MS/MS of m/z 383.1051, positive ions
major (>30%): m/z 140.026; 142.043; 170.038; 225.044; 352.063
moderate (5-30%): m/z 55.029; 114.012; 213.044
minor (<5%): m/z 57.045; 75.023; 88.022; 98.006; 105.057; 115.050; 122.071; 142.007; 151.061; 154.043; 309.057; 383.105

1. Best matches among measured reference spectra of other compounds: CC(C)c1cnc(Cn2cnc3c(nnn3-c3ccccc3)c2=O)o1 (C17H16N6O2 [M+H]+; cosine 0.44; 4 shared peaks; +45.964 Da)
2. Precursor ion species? [M+H]+
3. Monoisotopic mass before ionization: 382.0979
4. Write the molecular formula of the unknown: C15H19ClN6O2S
5. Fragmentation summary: 352.063 C14H15ClN5O2S+, 142.043 C5H8N3S+, 140.026 C7H7ClN+
6. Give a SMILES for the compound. CCn1c(CNc2cccc(Cl)c2)nnc1SCC(=O)NC(=O)NC
7. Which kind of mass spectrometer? Orbitrap ID-X, MSn scans merged into one pseudo-MS2
8. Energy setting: merged NCE 15/20/40/60
